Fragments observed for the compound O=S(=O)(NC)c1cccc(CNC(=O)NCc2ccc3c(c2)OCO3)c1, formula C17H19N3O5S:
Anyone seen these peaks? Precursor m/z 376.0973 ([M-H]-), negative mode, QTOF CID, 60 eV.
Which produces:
63.9624 <0.129> "O2S-"; 64.9712 <0.195> "HO2S-"; 91.0187 <0.065> "C6H3O-"; 91.9802 <0.196> "CH2NO2S-"; 93.9967 <1.000> "CH4NO2S-"; 94.0019 <0.193>; 104.0523 <0.068>; 121.0273 <0.245>; 133.0776 <0.110> "C8H9N2-"; 136.0380 <0.095>; 145.0393 <0.097> "C8H5N2O-"; 147.0352 <0.219>; 170.0297 <0.174> "C7H8NO2S-"; 200.0585 <0.053>
CCS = 181.8
